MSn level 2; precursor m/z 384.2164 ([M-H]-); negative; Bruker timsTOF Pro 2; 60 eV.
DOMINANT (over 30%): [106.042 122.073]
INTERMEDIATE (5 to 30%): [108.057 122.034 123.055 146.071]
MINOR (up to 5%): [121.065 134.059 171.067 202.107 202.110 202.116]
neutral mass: 385.2226
precursor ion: C19H26N7O2-
fragments: 202.110 C10H12N5-; 146.071 C8H8N3-; 123.055 C6H7N2O-; 122.073 C6H8N3-; 122.034 C5H4N3O-; 108.057 C5H6N3-; 106.042 C5H4N3-
formula: C19H27N7O2
rdbe: 10
groups: amide, secondary amine, pyrazole, pyrimidine
name: 2-[({[1-(4,6-dimethylpyrimidin-2-yl)-3-methyl-1H-pyrazol-5-yl]carbamoyl}methyl)amino]cyclohexane-1-carboxamide
smiles: Cc1cc(C)nc(-n2nc(C)cc2NC(=O)CNC2CCCCC2C(N)=O)n1
